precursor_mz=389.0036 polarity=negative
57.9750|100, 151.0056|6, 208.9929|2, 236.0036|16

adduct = [M-H]-
neutral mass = 390.0109
formula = C17H12Cl2N4OS
precursor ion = C17H11Cl2N4OS-
smiles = O=C1CN2NC(=S)N(c3ccc(Cl)cc3)C2=CN1c1ccc(Cl)cc1
instrument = Orbitrap ID-X
collision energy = NCE 30
